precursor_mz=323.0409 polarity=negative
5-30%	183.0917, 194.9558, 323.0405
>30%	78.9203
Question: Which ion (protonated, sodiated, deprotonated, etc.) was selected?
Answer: [M-H]-
Question: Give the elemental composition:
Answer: C14H17BrN2O2
Question: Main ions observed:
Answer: 194.9558 C7H4BrN2-, 183.0917 C12H11N2-, 78.9203 Br-
Question: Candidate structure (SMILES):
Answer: N#Cc1cc(Br)ccc1NCC1(CCO)CCOC1
Question: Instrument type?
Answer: Bruker timsTOF Pro 2
Question: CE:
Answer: 40 eV
Question: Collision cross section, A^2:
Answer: 165.8
